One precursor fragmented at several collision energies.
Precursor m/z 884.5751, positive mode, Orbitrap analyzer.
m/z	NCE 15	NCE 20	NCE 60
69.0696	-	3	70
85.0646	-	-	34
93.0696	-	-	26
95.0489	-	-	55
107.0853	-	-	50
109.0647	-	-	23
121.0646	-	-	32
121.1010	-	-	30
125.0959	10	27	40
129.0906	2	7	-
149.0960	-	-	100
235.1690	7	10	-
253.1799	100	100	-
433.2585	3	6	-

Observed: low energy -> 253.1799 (C15H25O3+) base peak; high energy -> 149.0960 (C10H13O+) base peak.
{"adduct": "[M+NH4]+", "formula": "C47H78O14", "smiles": "COC1CCC(OC2CC(C3(C)CCC4(CC(O)C(C)C(C(C)C=C(C)C(=O)C(C)CC(C)C(=O)O)O4)O3)OC3(OC(C4OC(O)(CO)C(C)CC4C)CC3C)C2C)OC1C", "name": "Dianemycin"}
